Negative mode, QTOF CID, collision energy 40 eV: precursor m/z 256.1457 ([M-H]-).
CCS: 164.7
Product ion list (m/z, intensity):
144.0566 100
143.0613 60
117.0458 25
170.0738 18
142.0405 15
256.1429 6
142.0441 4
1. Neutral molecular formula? C15H19N3O
2. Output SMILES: C1(C)CC(Nc2ncnc3ccccc23)CC(C)O1
